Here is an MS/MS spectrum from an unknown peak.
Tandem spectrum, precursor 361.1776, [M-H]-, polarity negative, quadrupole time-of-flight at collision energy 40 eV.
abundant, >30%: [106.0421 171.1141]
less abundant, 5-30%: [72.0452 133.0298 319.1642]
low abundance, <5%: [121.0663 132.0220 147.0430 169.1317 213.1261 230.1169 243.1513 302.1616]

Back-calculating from [M-H]-, 361.1776 + 1.0073 yields a neutral mass of 362.1849 Da.
Of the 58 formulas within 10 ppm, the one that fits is C19H26N2O5 (+1.9 ppm, RDBE 8).
The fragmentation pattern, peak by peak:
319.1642 C17H23N2O4-, loss of ketene (C2H2O)
171.1141 C8H15N2O2-, loss of C11H10O3
133.0298 C8H5O2-, loss of C11H20N2O3
106.0421 C7H6O-, loss of C12H19N2O4
72.0452 C3H6NO-, loss of C16H19NO4
Bond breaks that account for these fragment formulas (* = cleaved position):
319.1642 *N(CC(=O)O)C1CCCN(C(=O)Cc2ccccc2OC)CC1
171.1141 *N1CCCC(N(*)CC(=O)O)CC1
133.0298 *Oc1ccccc1CC(*)=O
106.0421 *c1ccccc1OC
Compound: 2-(N-{1-[2-(2-methoxyphenyl)acetyl]azepan-4-yl}acetamido)acetic acid. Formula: C19H26N2O5. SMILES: c1ccc(OC)c(CC(=O)N2CCCC(N(CC(=O)O)C(C)=O)CC2)c1.
